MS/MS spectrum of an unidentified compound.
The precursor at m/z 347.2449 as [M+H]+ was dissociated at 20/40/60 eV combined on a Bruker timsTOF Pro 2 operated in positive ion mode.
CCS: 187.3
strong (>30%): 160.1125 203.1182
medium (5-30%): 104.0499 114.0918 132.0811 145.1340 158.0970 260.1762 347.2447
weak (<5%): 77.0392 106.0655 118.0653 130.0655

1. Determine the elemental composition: C19H30N4O2
2. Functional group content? tertiary amine, aniline nitrogen, urea, benzene ring, piperidine, morpholine
3. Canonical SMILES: CN(CCN1CCOCC1)C(=O)NC1CCCN(c2ccccc2)C1
4. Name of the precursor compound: 3-methyl-3-[2-(morpholin-4-yl)ethyl]-1-(1-phenylpiperidin-3-yl)urea
